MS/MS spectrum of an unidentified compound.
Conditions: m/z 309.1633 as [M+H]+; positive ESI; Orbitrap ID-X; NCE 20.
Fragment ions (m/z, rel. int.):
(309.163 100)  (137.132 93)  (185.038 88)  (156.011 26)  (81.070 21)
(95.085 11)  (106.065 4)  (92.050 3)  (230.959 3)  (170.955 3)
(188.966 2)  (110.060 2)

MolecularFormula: C16H24N2O2S. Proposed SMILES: CC1(C)CC2CC(C)(CN2S(=O)(=O)c2cccc(N)c2)C1.
